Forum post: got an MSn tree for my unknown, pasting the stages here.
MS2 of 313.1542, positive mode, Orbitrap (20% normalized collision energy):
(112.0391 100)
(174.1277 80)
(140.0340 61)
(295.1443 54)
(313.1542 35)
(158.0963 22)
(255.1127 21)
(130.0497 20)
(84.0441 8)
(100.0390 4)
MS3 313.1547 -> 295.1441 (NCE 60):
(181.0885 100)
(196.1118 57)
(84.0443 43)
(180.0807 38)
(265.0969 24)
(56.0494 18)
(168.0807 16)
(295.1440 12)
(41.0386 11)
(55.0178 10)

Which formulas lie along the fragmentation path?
C18H21N2O3+ -(H2O)-> C18H19N2O2+
PRECURSOR_TYPE: [M+H]+
Based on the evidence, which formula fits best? C18H20N2O3
Please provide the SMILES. CC1=CC(C)(C)N(C(=O)CN2C(=O)CCC2=O)c2ccccc21
